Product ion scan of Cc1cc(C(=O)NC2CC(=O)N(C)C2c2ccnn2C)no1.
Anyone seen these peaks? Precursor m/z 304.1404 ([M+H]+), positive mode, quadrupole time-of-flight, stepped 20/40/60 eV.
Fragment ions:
273.0992 ... 999 <C13H13N4O3+>; 304.1408 ... 456 <C14H18N5O3+>; 222.0885 ... 420 <C10H12N3O3+>; 245.1042 ... 354 <C12H13N4O2+>; 162.0673 ... 297 <C8H8N3O+>; 178.0988 ... 285 <C9H12N3O+>; 190.0620 ... 195 <C9H8N3O2+>; 110.0246 ... 185 <C5H4NO2+>
Collision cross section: 175.9
